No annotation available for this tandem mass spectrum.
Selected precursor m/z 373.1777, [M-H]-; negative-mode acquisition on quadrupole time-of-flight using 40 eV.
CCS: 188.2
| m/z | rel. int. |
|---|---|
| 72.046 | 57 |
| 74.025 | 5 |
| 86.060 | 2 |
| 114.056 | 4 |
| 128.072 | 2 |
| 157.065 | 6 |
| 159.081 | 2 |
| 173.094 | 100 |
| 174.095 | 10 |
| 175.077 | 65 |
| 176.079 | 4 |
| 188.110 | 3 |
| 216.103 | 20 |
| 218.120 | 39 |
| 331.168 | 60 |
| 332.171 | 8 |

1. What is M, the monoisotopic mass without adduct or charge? 374.1842
2. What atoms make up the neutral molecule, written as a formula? C20H26N2O5
3. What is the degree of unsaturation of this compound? 9
4. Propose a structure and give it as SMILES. CC(=O)N(CC(=O)O)CC1CN(C(=O)CC2CCc3ccccc32)CCO1
5. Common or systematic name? 2-[N-({4-[2-(2,3-dihydro-1H-inden-1-yl)acetyl]morpholin-2-yl}methyl)acetamido]acetic acid
